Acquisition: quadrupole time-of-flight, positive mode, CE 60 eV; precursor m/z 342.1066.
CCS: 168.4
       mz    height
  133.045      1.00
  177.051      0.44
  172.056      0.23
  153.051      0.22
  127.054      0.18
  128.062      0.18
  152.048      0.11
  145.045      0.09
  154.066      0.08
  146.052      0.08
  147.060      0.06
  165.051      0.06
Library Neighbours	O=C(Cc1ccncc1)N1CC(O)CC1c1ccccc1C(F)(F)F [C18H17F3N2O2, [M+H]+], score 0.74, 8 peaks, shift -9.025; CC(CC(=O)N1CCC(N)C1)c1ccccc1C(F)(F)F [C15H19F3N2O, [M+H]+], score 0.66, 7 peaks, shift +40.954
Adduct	[M+H]+
Candidate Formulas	C18H16FN3OS (-1.4 ppm), C10H20N3O8P (+1.5 ppm), C15H14F3N3O3 (+1.8 ppm), C20H20ClNS (-3.4 ppm), C11H10F3N9O (+9.6 ppm); 79 CHNOPSFCl formulas within 10 ppm
Formula	C15H14F3N3O3
Groups	amide, alcohol, benzene ring, pyrrolidine, trifluoromethyl
Name	1-(5-methyl-1,2,4-oxadiazole-3-carbonyl)-5-[2-(trifluoromethyl)phenyl]pyrrolidin-3-ol
Smiles	Cc1nc(C(=O)N2CC(O)CC2c2ccccc2C(F)(F)F)no1
